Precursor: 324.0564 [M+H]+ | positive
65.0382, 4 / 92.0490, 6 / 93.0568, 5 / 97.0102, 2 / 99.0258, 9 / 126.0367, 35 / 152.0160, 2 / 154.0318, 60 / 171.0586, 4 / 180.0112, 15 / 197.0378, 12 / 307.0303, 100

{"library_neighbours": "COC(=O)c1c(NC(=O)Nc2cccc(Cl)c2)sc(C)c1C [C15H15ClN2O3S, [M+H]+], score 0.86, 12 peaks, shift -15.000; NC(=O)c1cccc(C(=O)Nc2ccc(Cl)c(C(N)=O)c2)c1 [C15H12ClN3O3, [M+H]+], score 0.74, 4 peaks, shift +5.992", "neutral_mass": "323.0495", "formula": "C14H14ClN3O2S", "rdbe": "9", "groups": "amide; urea; benzene ring; thiophene; aryl chloride", "smiles": "Cc1sc(NC(=O)Nc2ccc(Cl)cc2)c(C(N)=O)c1C", "name": "2-{[(4-chloroanilino)carbonyl]amino}-4,5-dimethylthiophene-3-carboxamide", "instrument": "Orbitrap ID-X", "collision_energy": "NCE 15/20/60 merged"}
